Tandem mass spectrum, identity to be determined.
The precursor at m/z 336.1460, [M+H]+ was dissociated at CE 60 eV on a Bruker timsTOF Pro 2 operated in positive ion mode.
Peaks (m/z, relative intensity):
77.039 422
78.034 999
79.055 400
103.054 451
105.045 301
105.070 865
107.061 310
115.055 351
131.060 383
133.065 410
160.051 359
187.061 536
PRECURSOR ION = C18H18N5O2+
DIAGNOSTIC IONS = 77.039 = phenyl
FORMULA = C18H17N5O2
GROUPS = alcohol; urea; benzene ring; pyridine; pyrazole
SMILES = O=C(Nc1cnn(-c2ccccn2)c1)NC1c2ccccc2CC1O
NAME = 3-(2-hydroxy-2,3-dihydro-1H-inden-1-yl)-1-[1-(pyridin-2-yl)-1H-pyrazol-4-yl]urea
